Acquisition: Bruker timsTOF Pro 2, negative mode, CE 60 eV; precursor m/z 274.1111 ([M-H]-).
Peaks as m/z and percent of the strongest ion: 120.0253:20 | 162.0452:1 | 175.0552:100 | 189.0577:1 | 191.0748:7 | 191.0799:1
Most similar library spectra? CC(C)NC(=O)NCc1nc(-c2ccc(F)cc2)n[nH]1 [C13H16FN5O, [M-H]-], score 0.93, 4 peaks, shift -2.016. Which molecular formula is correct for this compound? C13H14FN5O. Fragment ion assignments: 191.0748 C9H8FN4-. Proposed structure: O=C(NCc1nc(-c2ccc(F)cc2)n[nH]1)NC1CC1.
